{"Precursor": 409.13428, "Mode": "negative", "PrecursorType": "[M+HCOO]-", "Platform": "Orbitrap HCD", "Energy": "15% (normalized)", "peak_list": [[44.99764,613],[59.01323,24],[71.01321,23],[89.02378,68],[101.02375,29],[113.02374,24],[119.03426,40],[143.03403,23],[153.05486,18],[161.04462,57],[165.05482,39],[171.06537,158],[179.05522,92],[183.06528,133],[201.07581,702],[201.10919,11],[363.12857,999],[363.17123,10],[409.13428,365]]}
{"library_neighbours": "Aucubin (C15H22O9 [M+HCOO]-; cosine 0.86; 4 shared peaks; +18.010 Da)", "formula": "C15H24O10", "diagnostic_ions": "59.01323 = acetate or sugar cross-ring ion", "class": "Organic oxygen compounds / Organooxygen compounds", "smiles": "OCC1OC(OC2OCCC3C(O)C4OC4(CO)C23)C(O)C(O)C1O", "name": "Dihydrocatalpol"}
